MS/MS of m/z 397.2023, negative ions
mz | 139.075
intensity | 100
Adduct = [M-H]-
Candidate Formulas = C24H30O5 (+0.6 ppm), C18H36Cl2N2O3 (-1.8 ppm), C17H27FN6O4 (+4.5 ppm); 35 CHNOPSFCl formulas within 5 ppm
Formula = C24H30O5
Precursor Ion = C24H29O5-
Groups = ketone; alcohol; methoxy; benzene ring
Smiles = O1C2=C(C(=O)CC(C)(C)C2)C(c2ccccc2OC)C2C(=O)CC(C)(C)CC12O
Name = 4a-hydroxy-9-(2-methoxyphenyl)-3,3,6,6-tetramethyl-3,4,4a,5,6,7,9,9a-octahydro-1H-xanthene-1,8(2H)-dione
Instrument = Orbitrap ID-X
Collision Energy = NCE 15
